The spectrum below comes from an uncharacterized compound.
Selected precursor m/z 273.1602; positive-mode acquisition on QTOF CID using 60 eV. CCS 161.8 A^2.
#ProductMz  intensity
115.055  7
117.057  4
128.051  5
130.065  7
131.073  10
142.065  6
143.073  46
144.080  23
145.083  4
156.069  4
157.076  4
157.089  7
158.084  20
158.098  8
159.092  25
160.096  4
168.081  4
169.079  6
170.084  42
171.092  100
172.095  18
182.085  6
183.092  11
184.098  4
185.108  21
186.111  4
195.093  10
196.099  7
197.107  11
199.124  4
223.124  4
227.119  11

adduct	[M+H]+
formula	C16H20N2O2
smiles	Cc1cc(N2CCCC(O)(CO)C2)c2ccccc2n1
